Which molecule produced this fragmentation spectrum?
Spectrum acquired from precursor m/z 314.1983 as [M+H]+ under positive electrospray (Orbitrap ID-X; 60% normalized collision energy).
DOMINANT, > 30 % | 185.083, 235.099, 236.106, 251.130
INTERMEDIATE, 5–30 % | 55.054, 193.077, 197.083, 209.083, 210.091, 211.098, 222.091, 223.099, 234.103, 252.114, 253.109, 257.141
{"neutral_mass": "313.1903", "formula": "C17H23N5O", "class": "Imidazoquinolines", "name": "Gardiquimod", "smiles": "CCNCc1nc2c(N)nc3ccccc3c2n1CC(C)(C)O"}
